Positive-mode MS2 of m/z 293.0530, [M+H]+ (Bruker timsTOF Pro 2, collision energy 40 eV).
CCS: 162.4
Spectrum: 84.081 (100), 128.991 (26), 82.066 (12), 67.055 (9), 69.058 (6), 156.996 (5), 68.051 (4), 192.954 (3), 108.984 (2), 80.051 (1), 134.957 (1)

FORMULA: C11H14ClFN2O2S
SMILES: c1(Cl)ccc(F)cc1S(=O)(=O)NC(CN)C1CC1
